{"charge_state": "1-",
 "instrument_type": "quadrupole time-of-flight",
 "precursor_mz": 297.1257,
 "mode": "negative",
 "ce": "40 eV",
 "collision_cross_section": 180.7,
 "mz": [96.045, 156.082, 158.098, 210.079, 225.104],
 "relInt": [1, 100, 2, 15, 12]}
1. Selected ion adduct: [M-H]-
2. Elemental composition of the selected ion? C17H17N2O3-
3. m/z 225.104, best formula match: C14H13N2O-
4. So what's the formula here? C17H18N2O3
5. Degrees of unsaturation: 10
6. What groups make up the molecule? carboxylic acid; amide; benzene ring; pyridine
7. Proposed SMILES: Cc1ccc2cc(C(=O)NC3(C(=O)O)CCC3)c(C)nc2c1
